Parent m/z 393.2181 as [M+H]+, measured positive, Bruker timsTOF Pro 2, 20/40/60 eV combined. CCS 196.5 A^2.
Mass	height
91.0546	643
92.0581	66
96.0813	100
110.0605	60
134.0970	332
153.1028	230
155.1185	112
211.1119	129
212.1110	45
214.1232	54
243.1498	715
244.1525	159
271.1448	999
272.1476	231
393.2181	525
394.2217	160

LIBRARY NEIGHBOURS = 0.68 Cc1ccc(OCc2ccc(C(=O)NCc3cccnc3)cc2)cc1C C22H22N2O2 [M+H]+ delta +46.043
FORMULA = C24H28N2O3
FRAGMENTS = 271.1448 C16H19N2O2+, 243.1498 C15H19N2O+, 211.1119 C15H15O+, 155.1185 C8H15N2O+, 153.1028 C8H13N2O+, 134.0970 C9H12N+, 96.0813 C6H10N+, 91.0546 C7H7+
RDBE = 12
SMILES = CCc1ccccc1OC(C(=O)N1CCCC2(CNC(=O)C2)C1)c1ccccc1
